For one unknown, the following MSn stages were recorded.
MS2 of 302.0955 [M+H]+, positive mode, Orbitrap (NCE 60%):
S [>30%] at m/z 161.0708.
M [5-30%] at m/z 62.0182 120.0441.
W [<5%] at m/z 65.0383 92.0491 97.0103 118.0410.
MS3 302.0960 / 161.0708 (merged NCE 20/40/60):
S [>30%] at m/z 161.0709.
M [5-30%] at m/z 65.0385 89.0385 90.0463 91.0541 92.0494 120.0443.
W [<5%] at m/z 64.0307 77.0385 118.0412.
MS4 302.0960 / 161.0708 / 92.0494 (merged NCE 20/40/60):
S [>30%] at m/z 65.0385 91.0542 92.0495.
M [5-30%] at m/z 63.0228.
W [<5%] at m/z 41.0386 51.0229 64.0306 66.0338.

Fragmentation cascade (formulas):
C15H16N3O2S+, minus C6H7NOS gives C9H9N2O+
{"formula": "C15H15N3O2S", "smiles": "Cn1nc(CNC(=O)Cc2cccs2)cc1-c1ccco1"}
